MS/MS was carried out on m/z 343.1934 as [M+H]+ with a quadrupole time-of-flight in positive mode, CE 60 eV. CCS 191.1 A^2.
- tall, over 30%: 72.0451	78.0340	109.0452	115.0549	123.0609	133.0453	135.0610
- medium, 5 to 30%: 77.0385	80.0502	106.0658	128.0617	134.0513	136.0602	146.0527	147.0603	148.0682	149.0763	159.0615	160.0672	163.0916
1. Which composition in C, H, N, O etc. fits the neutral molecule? C19H23FN4O
2. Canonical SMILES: Cc1cc(F)ccc1C1CCN(c2ccc(C(=O)N(C)C)nn2)CC1
